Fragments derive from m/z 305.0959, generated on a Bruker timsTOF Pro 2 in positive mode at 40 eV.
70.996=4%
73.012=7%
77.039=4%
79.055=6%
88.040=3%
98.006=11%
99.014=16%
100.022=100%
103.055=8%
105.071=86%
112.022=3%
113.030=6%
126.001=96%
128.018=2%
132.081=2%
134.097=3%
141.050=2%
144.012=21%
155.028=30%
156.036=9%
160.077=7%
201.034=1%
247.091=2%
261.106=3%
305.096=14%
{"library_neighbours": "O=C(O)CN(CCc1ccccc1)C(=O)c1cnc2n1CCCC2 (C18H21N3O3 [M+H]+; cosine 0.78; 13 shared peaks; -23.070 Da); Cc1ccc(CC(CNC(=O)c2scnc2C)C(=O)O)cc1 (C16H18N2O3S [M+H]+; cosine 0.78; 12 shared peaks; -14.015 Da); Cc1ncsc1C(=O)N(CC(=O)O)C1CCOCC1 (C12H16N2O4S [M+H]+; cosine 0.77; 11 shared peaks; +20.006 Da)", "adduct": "[M+H]+", "neutral_mass": "304.0882", "candidate_formulas": "C8H22ClN4O2PS (-1.1 ppm), C15H16N2O3S (+1.5 ppm), C10H16F4N2O2S (+5.8 ppm); 60 CHNOPSFCl formulas within 10 ppm", "formula": "C15H16N2O3S", "fragments": "126.001 C5H4NOS+; 105.071 C8H9+; 100.022 C4H6NS+", "smiles": "Cc1ncsc1C(=O)N(CCc1ccccc1)CC(=O)O"}
